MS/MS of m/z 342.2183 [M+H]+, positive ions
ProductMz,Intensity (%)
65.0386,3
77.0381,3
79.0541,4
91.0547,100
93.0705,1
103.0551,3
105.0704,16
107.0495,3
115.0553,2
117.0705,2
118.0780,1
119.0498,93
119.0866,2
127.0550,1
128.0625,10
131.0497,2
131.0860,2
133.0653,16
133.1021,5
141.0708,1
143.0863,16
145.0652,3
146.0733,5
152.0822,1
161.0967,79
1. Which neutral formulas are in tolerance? C14H33Cl2N5 (-0.8 ppm), C20H27N3O2 (+2.0 ppm), C14H32ClN3O4 (+8.5 ppm), C18H26F3N3 (+9.2 ppm), C10H31N9S2 (-9.8 ppm); 30 CHNOPSFCl formulas within 10 ppm
2. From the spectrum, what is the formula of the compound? C20H27N3O2
3. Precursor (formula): C20H28N3O2+
4. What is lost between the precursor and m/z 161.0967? C9H15N3O
5. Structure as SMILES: c12cc(CNC3CCOC3c3nccn3CC)ccc1OC(C)(C)C2
6. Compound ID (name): (2S,3S)-N-[(2,2-dimethyl-2,3-dihydro-1-benzofuran-5-yl)methyl]-2-(1-ethyl-1H-imidazol-2-yl)oxolan-3-amine
7. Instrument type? Bruker timsTOF Pro 2
8. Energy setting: 60 eV
9. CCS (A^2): 183.4
